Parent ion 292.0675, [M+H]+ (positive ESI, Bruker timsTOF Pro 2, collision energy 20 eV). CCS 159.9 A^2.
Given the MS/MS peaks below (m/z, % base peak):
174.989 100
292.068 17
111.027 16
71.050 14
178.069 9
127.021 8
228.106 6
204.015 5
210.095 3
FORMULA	C11H17NO4S2
SMILES	COCC1(O)CN(S(=O)(=O)c2cc(C)sc2C)C1
NAME	1-[(2,5-dimethylthiophen-3-yl)sulfonyl]-3-(methoxymethyl)azetidin-3-ol
